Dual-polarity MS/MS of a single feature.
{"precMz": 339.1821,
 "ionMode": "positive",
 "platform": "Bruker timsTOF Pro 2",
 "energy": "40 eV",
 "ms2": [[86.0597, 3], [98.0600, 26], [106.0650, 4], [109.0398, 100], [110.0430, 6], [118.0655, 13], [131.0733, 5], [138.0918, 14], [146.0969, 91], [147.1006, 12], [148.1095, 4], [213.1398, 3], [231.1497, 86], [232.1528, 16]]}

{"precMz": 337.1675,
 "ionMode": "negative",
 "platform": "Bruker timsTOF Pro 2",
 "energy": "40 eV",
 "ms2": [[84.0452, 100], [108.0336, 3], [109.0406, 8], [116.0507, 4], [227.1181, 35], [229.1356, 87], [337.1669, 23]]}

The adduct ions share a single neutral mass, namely 338.1748 from 339.1821 as [M+H]+; 338.1748 from 337.1675 as [M-H]-.
{"formula": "C19H22N4O2", "fragments": "from the [M-H]- precursor, 229.1356 C14H17N2O-; 227.1181 C14H15N2O-; 116.0507 C8H6N-; 109.0406 C5H5N2O-; 84.0452 C4H6NO-", "smiles": "c1cccc2c1N(C(=O)c1cn[nH]c1C)CC2CCN1CCCC1=O"}
